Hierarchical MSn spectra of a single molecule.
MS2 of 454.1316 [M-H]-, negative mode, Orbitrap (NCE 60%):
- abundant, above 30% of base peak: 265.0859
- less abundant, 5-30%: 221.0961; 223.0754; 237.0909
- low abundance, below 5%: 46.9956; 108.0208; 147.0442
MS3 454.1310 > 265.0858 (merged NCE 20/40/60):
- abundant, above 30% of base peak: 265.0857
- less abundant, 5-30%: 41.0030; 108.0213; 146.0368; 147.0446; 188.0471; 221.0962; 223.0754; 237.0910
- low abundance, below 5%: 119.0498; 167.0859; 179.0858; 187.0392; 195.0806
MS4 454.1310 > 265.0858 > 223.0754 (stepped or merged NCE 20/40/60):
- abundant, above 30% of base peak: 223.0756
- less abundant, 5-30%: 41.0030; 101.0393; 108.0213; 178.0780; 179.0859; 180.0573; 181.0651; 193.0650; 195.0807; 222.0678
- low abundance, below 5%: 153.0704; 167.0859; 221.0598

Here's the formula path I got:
C24H24NO6S- -(C7H11NO3S)-> C17H13O3- -(C2H2O)-> C15H11O2-
Suggest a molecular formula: C24H25NO6S
State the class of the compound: Amino acids, peptides, and analogues
Compound: EiM07-17099
Compound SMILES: CSCCC(NC(=O)COc1ccc2c(C)c(Cc3ccccc3)c(=O)oc2c1)C(=O)O
